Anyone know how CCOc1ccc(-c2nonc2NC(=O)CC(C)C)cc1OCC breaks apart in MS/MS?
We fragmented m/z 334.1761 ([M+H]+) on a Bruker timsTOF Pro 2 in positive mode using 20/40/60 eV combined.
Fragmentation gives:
strong (>30%): 135.032 191.095 275.139 304.178
medium (5-30%): 109.029 137.024 149.035 [C7H5N2O2+] 163.065 165.055 193.087 205.061 [C10H9N2O3+] 221.105 247.108 250.119 [C12H16N3O3+] 261.124 334.176 [C17H24N3O4+]
Collision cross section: 184.4
